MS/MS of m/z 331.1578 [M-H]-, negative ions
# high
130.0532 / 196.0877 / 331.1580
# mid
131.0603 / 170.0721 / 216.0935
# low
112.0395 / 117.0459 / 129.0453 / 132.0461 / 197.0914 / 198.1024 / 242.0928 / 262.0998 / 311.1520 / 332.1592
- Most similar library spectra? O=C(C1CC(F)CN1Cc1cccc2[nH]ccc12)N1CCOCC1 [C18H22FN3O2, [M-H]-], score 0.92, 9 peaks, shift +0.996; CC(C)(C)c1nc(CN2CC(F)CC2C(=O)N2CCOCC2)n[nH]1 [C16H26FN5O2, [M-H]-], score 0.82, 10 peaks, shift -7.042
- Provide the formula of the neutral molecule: C17H21FN4O2
- Fragment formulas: 311.1520 C17H19N4O2-; 216.0935 C12H11FN3-; 196.0877 C12H10N3-; 170.0721 C10H8N3-; 130.0532 C8H6N2-; 117.0459 C7H5N2-
- Top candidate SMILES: O=C(C1CC(F)CN1Cc1ccc2cn[nH]c2c1)N1CCOCC1
- Instrument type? Bruker timsTOF Pro 2
- Collision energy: 40 eV
- CCS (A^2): 174.9
